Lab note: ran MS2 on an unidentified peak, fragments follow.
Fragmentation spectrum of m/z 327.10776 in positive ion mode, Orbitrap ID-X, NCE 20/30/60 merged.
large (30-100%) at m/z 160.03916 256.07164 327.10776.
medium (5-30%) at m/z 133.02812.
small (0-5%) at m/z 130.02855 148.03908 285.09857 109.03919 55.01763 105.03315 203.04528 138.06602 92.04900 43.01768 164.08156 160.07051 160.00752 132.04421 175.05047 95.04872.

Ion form [M+H]+; neutral M computed as 327.10776 - 1.0073 = 326.1005.
Mass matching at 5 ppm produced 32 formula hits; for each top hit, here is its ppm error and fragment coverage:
C10H15N8O3P 0.0 ppm, 100%
C11H15ClN8O2 -0.5 ppm, 100%
C16H14N4O4 -3.1 ppm, 99%
C14H13F3N4O2 +4.4 ppm, 98%
Coverage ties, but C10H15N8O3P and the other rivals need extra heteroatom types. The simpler C16H14N4O4 is right (-3.1 ppm; RDBE 12).
Annotated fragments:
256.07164 C13H10N3O3+, loss of C3H5NO
160.03916 C9H6NO2+, loss of C7H9N3O2
133.02812 C8H5O2+, loss of C8H10N4O2
130.02855 C8H4NO+, loss of C8H11N3O3
Result: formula C16H14N4O4, SMILES CC(=O)N1CC(c2nc(CN3C(=O)c4ccccc4C3=O)no2)C1
